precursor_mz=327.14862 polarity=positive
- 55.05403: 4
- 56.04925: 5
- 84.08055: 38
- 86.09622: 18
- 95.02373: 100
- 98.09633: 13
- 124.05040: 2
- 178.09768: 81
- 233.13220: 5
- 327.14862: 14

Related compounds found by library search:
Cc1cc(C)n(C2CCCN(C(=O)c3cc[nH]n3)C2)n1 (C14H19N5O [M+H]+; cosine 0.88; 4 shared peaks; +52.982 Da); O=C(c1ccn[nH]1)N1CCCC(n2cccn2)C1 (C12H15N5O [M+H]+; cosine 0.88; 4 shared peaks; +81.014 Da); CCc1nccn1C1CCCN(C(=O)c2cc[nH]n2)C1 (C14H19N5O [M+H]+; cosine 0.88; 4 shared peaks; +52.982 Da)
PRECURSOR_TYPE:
[M+H]+
Formula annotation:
C14H22N4O3S
Write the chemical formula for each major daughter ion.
178.09768 C9H12N3O+, 95.02373 C4H3N2O+, 86.09622 C5H12N+, 84.08055 C5H10N+, 56.04925 C3H6N+
Predicted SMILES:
O=C(c1cn[nH]c1)N1CCC(S(=O)(=O)N2CCCCC2)CC1
Instrument:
Orbitrap ID-X
Which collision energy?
stepped or merged NCE 20/30/60
